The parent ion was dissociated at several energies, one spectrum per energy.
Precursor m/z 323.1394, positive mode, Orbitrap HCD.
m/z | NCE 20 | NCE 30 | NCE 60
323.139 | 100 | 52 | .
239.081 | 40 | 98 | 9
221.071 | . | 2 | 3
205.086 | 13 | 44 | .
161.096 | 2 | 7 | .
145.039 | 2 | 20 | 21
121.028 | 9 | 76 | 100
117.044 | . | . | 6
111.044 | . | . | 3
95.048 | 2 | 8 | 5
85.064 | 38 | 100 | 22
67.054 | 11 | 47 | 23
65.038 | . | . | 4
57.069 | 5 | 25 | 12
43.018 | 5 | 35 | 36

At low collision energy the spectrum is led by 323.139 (C19H19N2O3+); at high energy, 121.028 (C7H5O2+) takes over.
Selected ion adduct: [M+H]+
Annotated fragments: 239.081 C14H11N2O2+, 205.086 C12H13O3+, 145.039 C8H5N2O+, 121.028 C7H5O2+, 85.064 C5H9O+, 67.054 C5H7+, 57.069 C4H9+, 43.018 C2H3O+
Molecular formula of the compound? C19H18N2O3
2D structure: N#Cc1ccccc1NC(=O)c1ccc(OCC2CCCO2)cc1
